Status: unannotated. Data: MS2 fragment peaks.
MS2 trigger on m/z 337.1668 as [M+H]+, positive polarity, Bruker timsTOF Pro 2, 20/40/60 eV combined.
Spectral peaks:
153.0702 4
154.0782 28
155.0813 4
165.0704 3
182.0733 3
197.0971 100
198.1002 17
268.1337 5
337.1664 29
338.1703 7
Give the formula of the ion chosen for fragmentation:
C19H21N4O2+
What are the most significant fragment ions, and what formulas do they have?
268.1337 C17H18NO2+; 197.0971 C14H13O+; 154.0782 C12H10+; 153.0702 C12H9+
Which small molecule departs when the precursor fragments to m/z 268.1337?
C2H3N3
Assigned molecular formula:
C19H20N4O2
Note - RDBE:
12
Please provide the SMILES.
COc1cccc(-c2ccc(CNC(=O)CCn3cncn3)cc2)c1
